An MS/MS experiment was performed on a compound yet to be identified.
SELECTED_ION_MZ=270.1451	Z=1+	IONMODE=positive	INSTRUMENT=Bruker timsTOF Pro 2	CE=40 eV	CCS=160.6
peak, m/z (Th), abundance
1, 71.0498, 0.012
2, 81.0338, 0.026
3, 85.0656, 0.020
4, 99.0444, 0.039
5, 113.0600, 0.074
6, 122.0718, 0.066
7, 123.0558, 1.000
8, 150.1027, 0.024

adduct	[M+H]+
formula	C12H19N3O4
smiles	COCC(C)(CC(=O)O)NC(=O)c1cc(C)n(C)n1
